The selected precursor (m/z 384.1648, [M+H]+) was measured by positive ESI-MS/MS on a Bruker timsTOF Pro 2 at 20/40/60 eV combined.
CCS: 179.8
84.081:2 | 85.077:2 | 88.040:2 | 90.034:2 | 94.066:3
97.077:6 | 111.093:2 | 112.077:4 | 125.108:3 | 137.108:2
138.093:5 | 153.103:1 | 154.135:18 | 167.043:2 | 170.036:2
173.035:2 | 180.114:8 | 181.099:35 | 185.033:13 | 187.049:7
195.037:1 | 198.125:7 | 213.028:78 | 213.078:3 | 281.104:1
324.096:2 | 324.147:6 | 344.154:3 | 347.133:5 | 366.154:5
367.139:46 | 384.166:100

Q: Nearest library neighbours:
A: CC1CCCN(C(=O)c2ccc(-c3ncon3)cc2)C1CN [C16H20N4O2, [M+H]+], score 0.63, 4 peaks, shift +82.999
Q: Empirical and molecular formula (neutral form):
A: C17H20F3N5O2
Q: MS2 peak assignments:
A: 367.139 C17H18F3N4O2+; 213.028 C9H4F3N2O+; 181.099 C9H13N2O2+
Q: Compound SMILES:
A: NCCNC(=O)C1CCCN(C(=O)c2c(C(F)(F)F)nc3ccccn23)C1
